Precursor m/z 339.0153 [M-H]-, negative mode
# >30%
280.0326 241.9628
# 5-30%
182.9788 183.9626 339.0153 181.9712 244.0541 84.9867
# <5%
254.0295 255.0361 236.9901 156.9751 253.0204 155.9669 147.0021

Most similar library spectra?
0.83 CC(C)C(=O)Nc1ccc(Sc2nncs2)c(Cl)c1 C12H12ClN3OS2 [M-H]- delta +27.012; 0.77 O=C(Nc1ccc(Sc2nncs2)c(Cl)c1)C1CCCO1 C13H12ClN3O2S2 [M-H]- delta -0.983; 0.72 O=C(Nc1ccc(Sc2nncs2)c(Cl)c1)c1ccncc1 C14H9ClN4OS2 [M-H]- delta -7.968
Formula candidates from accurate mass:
C7H12ClF3N4O4S (+1.7 ppm), C13H13ClN4OS2 (+1.9 ppm), C13H4N6O6 (+9.8 ppm); 134 CHNOPSFCl formulas within 10 ppm
Molecular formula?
C13H13ClN4OS2
Peak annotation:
255.0361 C11H12ClN2OS-; 241.9628 C8H5ClN3S2-; 183.9626 C7H3ClNOS-; 84.9867 C2HN2S-
Calculate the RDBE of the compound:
9
Groups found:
amide; secondary amine; benzene ring; pyrrolidine; aryl chloride
Structure, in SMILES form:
O=C(Nc1ccc(Sc2nncs2)c(Cl)c1)C1CCNC1
Which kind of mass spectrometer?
Bruker timsTOF Pro 2
Collision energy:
40 eV
CCS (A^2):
178.7
